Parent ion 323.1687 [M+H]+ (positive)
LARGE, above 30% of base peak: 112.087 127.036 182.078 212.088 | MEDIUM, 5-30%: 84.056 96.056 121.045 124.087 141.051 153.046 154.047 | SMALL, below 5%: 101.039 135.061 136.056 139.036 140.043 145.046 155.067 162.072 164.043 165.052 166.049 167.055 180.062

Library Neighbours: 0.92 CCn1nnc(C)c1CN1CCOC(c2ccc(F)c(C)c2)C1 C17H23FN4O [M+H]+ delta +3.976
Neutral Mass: 322.1605
Candidate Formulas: C11H18N10O2 (0.0 ppm), C16H20F2N4O (+2.8 ppm), C13H27ClN4OS (+6.2 ppm), C9H17F3N10 (+7.6 ppm); 29 CHNOPSFCl formulas within 10 ppm
Formula: C16H20F2N4O
Fragments: 212.088 C11H12F2NO+, 182.078 C10H10F2N+, 141.051 C8H7F2+, 127.036 C7H5F2+, 112.087 C5H10N3+
Groups: tertiary amine; benzene ring; morpholine; aryl fluoride
Smiles: CCn1nnc(C)c1CN1CCOC(c2ccc(F)cc2F)C1
Instrument: Bruker timsTOF Pro 2
Collision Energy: 40 eV
Ccs: 174.7
